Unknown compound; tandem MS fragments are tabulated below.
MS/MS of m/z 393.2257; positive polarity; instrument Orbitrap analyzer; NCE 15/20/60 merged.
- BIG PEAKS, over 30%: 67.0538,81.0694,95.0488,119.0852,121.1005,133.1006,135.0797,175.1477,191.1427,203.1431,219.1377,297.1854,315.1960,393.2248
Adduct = [M+H-H2O]+
Neutral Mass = 410.2305
Precursor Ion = C22H33O6+
Fragments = 315.1960 C20H27O3+, 219.1377 C14H19O2+, 203.1431 C14H19O+, 191.1427 C13H19O+, 133.1006 C10H13+, 119.0852 C9H11+, 95.0488 C6H7O+, 67.0538 C5H7+
Formula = C22H34O7
Class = Lipids and lipid-like molecules / Prenol lipids
Np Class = Terpenoids > Diterpenoids > Labdane diterpenoids
Groups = ester, ketone, alcohol
Smiles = C=CC1(C)CC(=O)C2(O)C(C)(O1)C(O)C(OC(C)=O)C1C(C)(C)CCC(O)C12C
Name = Isoforskolin
